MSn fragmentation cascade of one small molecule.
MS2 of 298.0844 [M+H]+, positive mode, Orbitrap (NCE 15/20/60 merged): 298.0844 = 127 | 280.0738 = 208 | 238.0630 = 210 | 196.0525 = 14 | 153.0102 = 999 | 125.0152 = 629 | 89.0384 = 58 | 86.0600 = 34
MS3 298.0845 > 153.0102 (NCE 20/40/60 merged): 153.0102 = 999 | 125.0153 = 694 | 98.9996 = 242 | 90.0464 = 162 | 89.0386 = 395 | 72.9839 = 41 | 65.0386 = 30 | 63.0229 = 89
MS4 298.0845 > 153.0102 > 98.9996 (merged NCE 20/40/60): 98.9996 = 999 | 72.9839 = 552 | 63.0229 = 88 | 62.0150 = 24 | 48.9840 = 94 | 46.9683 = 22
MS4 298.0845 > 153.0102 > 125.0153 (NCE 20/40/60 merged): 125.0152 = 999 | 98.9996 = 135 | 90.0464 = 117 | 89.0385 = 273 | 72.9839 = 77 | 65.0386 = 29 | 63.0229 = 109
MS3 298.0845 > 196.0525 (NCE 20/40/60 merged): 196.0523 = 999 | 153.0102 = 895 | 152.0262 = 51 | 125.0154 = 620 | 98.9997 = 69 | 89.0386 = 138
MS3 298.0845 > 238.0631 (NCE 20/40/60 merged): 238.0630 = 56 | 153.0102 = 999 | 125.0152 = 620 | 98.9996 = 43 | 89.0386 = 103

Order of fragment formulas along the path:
C14H17ClNO4+ -(C6H11NO3)-> C8H6ClO+ -(C3H2O)-> C5H4Cl+
C14H17ClNO4+ -(C6H11NO3)-> C8H6ClO+ -(CO)-> C7H6Cl+
C14H17ClNO4+ -(C4H6O3)-> C10H11ClNO+
C14H17ClNO4+ -(C2H4O2)-> C12H13ClNO2+
Determine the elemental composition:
C14H16ClNO4
Identify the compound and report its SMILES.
Cc1cccc(C(=O)N2CCOCC2CC(=O)O)c1Cl
